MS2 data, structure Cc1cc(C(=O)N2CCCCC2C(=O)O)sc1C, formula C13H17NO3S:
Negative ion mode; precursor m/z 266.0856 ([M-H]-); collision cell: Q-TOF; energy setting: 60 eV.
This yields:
{"mz": [70.996, 80.981, 96.004, 109.012, 110.019, 111.027, 123.027],
 "intensity": [0.25, 0.07, 0.25, 0.03, 0.08, 1.00, 0.11],
 "label": ["", "", "C5H4S-", "C6H5S-", "C6H6S-", "C6H7S-", "C7H7S-"]}
